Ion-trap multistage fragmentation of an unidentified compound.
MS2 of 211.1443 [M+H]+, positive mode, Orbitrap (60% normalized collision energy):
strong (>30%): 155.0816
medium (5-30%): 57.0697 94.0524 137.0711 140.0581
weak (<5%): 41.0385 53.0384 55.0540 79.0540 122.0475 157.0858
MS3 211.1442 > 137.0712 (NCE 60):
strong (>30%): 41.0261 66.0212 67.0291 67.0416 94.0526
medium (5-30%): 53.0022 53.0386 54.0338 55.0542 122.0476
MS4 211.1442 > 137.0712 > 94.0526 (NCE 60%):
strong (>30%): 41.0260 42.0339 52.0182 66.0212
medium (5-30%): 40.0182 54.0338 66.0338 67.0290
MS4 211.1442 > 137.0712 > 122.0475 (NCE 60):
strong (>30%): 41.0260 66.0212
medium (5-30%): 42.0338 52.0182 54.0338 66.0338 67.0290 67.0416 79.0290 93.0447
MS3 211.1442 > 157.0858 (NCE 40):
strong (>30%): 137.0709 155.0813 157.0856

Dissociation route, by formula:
C11H19N2O2+ -(C4H10O)-> C7H9N2O+ -(C2H3O)-> C5H6N2+
C11H19N2O2+ -(C4H10O)-> C7H9N2O+ -(CH3)-> C6H6N2O+
Formula	C11H18N2O2
Smiles	c1c(C(=O)O)nn(C(C)(C)C)c1C(C)C
